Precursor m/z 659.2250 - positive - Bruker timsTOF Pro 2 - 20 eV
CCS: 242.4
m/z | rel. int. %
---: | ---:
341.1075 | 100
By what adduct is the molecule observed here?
[2M+Na]+
Neutral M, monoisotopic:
318.1180
Write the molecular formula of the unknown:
C17H16F2N2O2
